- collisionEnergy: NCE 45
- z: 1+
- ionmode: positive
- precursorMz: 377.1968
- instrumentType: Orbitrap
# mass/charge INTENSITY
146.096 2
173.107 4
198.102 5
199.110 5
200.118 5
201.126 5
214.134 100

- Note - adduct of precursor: [M+H]+
- Which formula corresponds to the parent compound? C22H24N4O2
- Structure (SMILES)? O=C(C)c1cccc(NC(=O)Cn2cc(-c3ccc(C)cc3)c(N(C)C)n2)c1
